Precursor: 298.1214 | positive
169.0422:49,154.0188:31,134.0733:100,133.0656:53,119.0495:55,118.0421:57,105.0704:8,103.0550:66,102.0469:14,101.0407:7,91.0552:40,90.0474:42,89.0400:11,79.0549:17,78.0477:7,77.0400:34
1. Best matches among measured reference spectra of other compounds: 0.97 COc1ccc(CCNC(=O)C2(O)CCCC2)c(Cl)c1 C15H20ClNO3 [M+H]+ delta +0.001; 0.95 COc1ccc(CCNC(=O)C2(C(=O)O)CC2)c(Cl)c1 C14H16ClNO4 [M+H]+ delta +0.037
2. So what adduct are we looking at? [M+H]+
3. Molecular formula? C15H20ClNO3
4. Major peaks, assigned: 169.0422 C9H10ClO+; 154.0188 C8H7ClO+; 133.0656 C9H9O+; 119.0495 C8H7O+; 103.0550 C8H7+; 91.0552 C7H7+; 90.0474 C7H6+; 77.0400 C6H5+
5. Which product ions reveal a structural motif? 91.0552 = benzyl/tropylium; 77.0400 = phenyl
6. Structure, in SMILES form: COc1ccc(CCNC(=O)C2CCCOC2)c(Cl)c1
7. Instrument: Bruker timsTOF Pro 2
8. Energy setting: 60 eV
9. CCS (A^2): 165.6
